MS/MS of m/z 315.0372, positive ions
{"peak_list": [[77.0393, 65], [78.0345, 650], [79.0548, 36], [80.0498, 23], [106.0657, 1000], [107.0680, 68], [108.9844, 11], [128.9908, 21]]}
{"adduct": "[M+H]+", "candidate_formulas": "C13H12ClFN2O2S (+2.3 ppm), C9H14O10S (-2.7 ppm), C10H16Cl2F4S (+4.2 ppm), C7H14ClF3N2O4S (-5.0 ppm); 90 CHNOPSFCl formulas within 10 ppm", "formula": "C13H12ClFN2O2S", "fragments": "106.0657 C7H8N+", "smiles": "CC(NS(=O)(=O)c1cccc(Cl)c1F)c1ccccn1", "name": "3-chloro-2-fluoro-N-[1-(pyridin-2-yl)ethyl]benzene-1-sulfonamide", "instrument": "Bruker timsTOF Pro 2", "collision_energy": "60 eV", "ccs": "163.0"}
